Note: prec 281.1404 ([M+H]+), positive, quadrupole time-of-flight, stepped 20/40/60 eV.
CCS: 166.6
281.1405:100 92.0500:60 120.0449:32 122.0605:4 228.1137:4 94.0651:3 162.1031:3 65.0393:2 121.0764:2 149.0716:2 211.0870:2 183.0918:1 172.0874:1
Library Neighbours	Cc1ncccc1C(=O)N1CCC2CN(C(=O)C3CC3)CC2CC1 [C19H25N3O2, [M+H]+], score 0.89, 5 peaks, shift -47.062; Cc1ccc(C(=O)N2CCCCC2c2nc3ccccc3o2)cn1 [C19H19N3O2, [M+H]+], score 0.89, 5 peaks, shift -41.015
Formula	C16H16N4O
Smiles	Cc1ncccc1C(=O)N(CCC#N)Cc1cccnc1
Name	N-(2-cyanoethyl)-2-methyl-N-[(pyridin-3-yl)methyl]pyridine-3-carboxamide
